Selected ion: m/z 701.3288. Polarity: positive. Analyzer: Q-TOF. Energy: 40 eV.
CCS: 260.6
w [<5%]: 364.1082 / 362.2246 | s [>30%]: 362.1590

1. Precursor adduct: [2M+Na]+
2. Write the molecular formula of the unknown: C18H21N5O2
3. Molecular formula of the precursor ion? C36H42N10NaO4+
4. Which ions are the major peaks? 362.1590 C18H21N5NaO2+
